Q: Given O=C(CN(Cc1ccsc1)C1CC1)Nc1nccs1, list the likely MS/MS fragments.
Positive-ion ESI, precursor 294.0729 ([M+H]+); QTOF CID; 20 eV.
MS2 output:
big peaks (30-100%) | 97.011 [C5H5S+]
mid-size peaks (5-30%) | 166.069 [C9H12NS+]	194.064 [C10H12NOS+]	101.017 [C3H5N2S+]	294.073 [C13H16N3OS2+]	137.042 [C8H9S+]	197.021	141.049 [C6H9N2S+]
small peaks (0-5%) | 237.016 [C10H9N2OS2+]
